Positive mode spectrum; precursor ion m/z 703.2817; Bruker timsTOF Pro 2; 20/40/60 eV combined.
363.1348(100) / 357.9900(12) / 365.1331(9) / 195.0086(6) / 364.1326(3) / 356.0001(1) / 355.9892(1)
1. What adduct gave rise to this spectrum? [2M+Na]+
2. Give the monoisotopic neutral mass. 340.1457
3. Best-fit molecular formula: C16H24N2O4S
4. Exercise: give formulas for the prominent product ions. 363.1348 C16H24N2NaO4S+; 195.0086 C7H8NaO3S+
5. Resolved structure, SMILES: S(C)(=O)(=O)c1ccc(OCCNC(=O)N2CCC(C)CC2)cc1
